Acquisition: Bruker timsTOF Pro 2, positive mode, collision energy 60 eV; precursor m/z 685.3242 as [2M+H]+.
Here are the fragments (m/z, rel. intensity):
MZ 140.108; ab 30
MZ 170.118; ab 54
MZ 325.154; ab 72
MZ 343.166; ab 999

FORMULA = C19H22N2O4
PRECURSOR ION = C38H45N4O8+
FRAGMENTS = 343.166 C19H23N2O4+, 325.154 C19H21N2O3+, 170.118 C9H16NO2+
SMILES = O=C(O)CCC1CCCN(C(=O)Cn2ccc(=O)c3ccccc32)C1
